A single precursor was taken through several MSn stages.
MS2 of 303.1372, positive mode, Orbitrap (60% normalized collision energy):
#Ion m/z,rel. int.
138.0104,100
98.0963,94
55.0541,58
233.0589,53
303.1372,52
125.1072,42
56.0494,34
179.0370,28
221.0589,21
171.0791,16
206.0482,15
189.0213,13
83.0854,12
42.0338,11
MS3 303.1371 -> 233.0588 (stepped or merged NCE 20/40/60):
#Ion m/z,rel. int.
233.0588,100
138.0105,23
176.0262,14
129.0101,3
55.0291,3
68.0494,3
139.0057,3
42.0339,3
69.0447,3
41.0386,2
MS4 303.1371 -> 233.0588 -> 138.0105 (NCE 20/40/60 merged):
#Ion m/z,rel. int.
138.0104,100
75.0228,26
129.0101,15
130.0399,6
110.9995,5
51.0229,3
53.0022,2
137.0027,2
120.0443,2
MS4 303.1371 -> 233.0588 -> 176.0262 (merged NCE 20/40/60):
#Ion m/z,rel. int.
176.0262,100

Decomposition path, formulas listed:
C16H20ClN4+ -(C5H10)-> C11H10ClN4+ -(CH3N3)-> C10H7ClN+
How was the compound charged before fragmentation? [M+H]+. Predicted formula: C16H19ClN4. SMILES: Cc1nnc(-c2cccc(Cl)c2)nc1N1CCC(C)CC1.
